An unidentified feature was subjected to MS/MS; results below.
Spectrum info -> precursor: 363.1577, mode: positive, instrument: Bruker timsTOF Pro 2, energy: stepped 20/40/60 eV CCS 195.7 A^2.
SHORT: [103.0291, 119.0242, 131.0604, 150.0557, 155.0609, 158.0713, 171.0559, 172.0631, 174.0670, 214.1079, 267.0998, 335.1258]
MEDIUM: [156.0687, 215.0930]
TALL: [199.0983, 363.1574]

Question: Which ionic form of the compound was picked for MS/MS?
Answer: [M+H]+
Question: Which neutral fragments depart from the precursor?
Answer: C2H4 (ethylene) to 335.1258
Question: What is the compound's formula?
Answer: C19H18N6O2
Question: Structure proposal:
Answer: Cc1cc(C)n(-c2ccc(-c3noc(-c4noc5c4CCCC5)n3)cn2)n1
Question: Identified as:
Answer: 3-{3-[6-(3,5-dimethyl-1H-pyrazol-1-yl)pyridin-3-yl]-1,2,4-oxadiazol-5-yl}-4,5,6,7-tetrahydro-1,2-benzoxazole
